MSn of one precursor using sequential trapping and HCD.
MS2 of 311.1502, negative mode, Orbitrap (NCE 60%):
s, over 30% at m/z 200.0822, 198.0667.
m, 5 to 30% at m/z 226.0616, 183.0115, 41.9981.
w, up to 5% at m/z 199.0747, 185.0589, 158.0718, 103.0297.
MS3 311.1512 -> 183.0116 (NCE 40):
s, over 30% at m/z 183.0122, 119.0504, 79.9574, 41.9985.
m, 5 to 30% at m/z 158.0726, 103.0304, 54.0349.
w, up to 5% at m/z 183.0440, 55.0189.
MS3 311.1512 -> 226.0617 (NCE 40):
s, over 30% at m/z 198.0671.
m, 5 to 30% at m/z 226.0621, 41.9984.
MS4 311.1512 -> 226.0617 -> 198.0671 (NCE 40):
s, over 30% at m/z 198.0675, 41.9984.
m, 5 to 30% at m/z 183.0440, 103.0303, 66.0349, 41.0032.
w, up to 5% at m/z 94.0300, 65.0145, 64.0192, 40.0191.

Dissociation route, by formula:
C17H19N4O2- -(C5H11N)-> C12H8N3O2- -(CO)-> C11H8N3O-
Q: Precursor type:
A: [M-H]-
Q: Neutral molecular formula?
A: C17H20N4O2
Q: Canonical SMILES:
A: Cc1nc(-c2cccnc2)[nH]c(=O)c1CC(=O)NC(C)C1CC1
